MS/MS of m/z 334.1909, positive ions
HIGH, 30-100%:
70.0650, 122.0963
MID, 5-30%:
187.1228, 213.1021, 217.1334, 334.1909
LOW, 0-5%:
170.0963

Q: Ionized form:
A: [M+H]+
Q: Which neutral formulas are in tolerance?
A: C21H23N3O (-1.5 ppm), C13H25ClFN7 (-2.3 ppm), C15H28ClF4N (-3.1 ppm), C10H25F2N5O5 (+3.7 ppm); 11 CHNOPSFCl formulas within 5 ppm
Q: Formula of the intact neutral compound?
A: C21H23N3O
Q: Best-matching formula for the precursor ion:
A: C21H24N3O+
Q: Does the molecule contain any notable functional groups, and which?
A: nitrile; urea; benzene ring; pyrrolidine
Q: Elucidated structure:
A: CCc1ccc(NC(=O)N2CCCC2C(C#N)c2ccccc2)cc1
Q: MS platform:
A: Orbitrap ID-X
Q: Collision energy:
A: NCE 20
